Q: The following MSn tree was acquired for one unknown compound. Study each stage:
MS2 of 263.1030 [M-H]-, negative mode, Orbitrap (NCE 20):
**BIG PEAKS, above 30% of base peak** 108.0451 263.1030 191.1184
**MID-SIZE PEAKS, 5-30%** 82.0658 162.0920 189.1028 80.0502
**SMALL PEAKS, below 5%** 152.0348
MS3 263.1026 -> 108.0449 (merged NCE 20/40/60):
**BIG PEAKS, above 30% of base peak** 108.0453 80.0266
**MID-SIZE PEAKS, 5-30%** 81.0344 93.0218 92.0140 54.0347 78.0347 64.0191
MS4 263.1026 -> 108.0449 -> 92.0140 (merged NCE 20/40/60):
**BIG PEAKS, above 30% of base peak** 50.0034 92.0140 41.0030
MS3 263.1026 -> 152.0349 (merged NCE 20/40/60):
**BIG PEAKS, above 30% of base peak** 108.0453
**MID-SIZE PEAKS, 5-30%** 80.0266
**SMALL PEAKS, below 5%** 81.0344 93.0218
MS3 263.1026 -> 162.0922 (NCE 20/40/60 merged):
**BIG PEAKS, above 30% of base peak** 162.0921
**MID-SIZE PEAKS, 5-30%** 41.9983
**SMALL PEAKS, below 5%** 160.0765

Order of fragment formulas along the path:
C13H15N2O4- -(C7H9NO3)-> C6H6NO- -(CH4)-> C5H2NO-
FORMULA: C13H16N2O4
SMILES: Cn1ccc(C(=O)N2CCCCC2C(=O)O)cc1=O
